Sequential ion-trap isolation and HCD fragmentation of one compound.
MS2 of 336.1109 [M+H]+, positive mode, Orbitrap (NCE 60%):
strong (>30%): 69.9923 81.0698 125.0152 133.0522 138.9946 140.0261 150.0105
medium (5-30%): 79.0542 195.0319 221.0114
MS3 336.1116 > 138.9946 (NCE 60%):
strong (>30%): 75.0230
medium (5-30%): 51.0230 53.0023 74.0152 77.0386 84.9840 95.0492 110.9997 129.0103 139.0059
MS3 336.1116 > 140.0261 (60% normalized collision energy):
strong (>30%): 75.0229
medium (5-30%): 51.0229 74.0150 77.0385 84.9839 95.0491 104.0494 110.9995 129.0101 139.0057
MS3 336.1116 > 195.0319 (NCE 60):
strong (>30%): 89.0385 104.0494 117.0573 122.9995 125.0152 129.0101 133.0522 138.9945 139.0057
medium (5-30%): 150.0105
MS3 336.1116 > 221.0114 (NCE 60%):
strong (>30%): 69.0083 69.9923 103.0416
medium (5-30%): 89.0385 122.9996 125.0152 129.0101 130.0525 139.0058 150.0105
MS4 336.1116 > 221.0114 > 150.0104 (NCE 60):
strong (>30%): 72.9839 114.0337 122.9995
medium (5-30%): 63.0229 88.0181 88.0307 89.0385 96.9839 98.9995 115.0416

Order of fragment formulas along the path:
C16H19ClN3O3+ -(C7H11NO2)-> C9H8ClN2O+
C16H19ClN3O3+ -(C6H13NO)-> C10H6ClN2O2+ -(C2HNO2)-> C8H5ClN+
What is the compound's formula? C16H18ClN3O3. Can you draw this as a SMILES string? O=C(Nc1cc(-c2cccc(Cl)c2)on1)NC1CCC(O)CC1.
